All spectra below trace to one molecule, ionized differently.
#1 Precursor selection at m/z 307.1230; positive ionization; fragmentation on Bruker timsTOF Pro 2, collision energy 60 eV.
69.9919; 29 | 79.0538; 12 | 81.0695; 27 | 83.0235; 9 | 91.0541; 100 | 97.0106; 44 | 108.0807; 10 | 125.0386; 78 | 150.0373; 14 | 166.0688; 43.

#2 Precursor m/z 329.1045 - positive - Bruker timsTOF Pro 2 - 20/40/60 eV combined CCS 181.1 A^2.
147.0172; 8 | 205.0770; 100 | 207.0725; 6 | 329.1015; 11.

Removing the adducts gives 306.1157 from 307.1230 as [M+H]+; 306.1153 from 329.1045 as [M+Na]+.
Q: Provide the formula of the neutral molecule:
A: C14H18N4O2S
Q: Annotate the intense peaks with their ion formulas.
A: from the [M+H]+ precursor, 166.0688 C9H12NS+, 150.0373 C8H8NS+, 97.0106 C5H5S+, 83.0235 C3H3N2O+
Q: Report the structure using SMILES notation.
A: Cc1cc(NC(=O)NCC2CCCc3sc(C)nc32)no1
